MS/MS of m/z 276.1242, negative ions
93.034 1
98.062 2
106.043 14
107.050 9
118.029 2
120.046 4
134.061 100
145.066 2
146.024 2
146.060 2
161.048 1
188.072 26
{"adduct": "[M-H]-", "formula": "C15H19NO4", "fragments": "188.072 C11H10NO2-, 134.061 C8H8NO-, 120.046 C7H6NO-, 107.050 C7H7O-, 106.043 C7H6O-", "smiles": "CCOc1ccccc1CN(C)C(=O)C1(C(=O)O)CC1", "instrument": "Bruker timsTOF Pro 2", "collision_energy": "40 eV", "ccs": "169.4"}
